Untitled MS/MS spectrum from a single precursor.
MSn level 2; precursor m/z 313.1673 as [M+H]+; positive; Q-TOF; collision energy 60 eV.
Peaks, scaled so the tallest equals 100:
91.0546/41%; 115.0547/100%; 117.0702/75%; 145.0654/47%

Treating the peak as [M+H]+ leaves a neutral of 313.1673 - 1.0073 = 312.1600 Da.
How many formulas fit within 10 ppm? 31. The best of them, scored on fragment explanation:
C14H21FN4O3 +0.8 ppm, 100%
C10H20N10S +2.3 ppm, 100%
C17H20N4O2 +4.5 ppm, 100%
C12H18F2N8 -7.1 ppm, 100%
C12H21ClN8 +7.2 ppm, 100%
Spectrum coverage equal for C17H20N4O2 and C10H20N10S. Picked C17H20N4O2, +4.5 ppm, RDBE 10.
Main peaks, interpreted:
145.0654 C10H9O+, loss of C7H12N4O
117.0702 C9H9+, loss of C8H12N4O2
115.0547 C9H7+, loss of C8H14N4O2
91.0546 C7H7+, loss of C10H14N4O2; benzyl/tropylium
Cleaved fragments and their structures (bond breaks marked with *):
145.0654 *C(=O)c1ccc2c(c1)CCC2
117.0702 *c1ccc2c(c1)CCC2
115.0547 *c1ccc2c(c1)CCC2
Which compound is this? 4-(2,3-dihydro-1H-indene-5-carbonyl)-2-(3-methyl-1H-1,2,4-triazol-5-yl)morpholine, C17H20N4O2, SMILES Cc1n[nH]c(C2CN(C(=O)c3ccc4c(c3)CCC4)CCO2)n1.
